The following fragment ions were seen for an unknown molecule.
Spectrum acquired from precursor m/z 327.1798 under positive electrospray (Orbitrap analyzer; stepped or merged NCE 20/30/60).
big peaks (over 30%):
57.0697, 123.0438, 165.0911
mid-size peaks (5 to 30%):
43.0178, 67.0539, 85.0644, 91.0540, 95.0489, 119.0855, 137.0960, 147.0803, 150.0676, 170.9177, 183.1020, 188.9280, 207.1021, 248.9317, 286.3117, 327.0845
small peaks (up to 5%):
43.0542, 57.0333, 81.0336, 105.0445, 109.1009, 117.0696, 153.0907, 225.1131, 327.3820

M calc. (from [M+H]+): 327.1798 - 1.0073 = 326.1725 Da
Candidates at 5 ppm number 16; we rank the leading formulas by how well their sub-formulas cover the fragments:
C17H26O6 -1.3 ppm, 89%
C18H27FO2S +2.9 ppm, 82%
C11H27FN6S2 +0.8 ppm, 45%
C11H19FN10O -0.6 ppm, 42%
C18H30OS2 -3.9 ppm, 40%
The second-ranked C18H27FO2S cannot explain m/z 207.1021, whereas C17H26O6 assigns it as C12H15O3+.
Top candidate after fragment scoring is C17H26O6 at -1.3 ppm with RDBE 5.
Given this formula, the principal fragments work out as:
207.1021 C12H15O3+, loss of C5H12O3
165.0911 C10H13O2+, loss of C7H14O4
137.0960 C9H13O+, loss of C8H14O5
123.0438 C7H7O2+, loss of C10H20O4
95.0489 C6H7O+, loss of C11H20O5
91.0540 C7H7+, loss of C10H20O6
85.0644 C5H9O+, loss of C12H18O5
67.0539 C5H7+, loss of C12H20O6
57.0697 C4H9+, loss of C13H18O6; butyl cation
Which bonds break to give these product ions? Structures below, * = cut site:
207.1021 *CC1=CC(OC(C)=O)C(C(C)C)C(*)C1=O
165.0911 *C1C=C(CO)C(=O)C(*)C1C(C)C
85.0644 *C(=O)CC(C)C
57.0697 *CC(C)C
Verdict: CC(=O)OC1C=C(CO)C(=O)C(OC(=O)CC(C)C)C1C(C)C (formula C17H26O6).
